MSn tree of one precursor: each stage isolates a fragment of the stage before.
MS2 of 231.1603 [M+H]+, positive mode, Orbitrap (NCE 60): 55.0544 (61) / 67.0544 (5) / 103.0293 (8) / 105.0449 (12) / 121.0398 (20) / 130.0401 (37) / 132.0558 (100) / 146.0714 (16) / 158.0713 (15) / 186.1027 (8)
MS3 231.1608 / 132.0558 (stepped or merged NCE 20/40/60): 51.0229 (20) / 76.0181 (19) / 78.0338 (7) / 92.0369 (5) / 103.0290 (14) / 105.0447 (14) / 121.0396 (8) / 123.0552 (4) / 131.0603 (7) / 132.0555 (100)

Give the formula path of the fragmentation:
C13H19N4+, minus C6H13N gives C7H6N3+
formula: C13H18N4
smiles: N#Cc1ccc(N2CCC(CCN)CC2)cn1
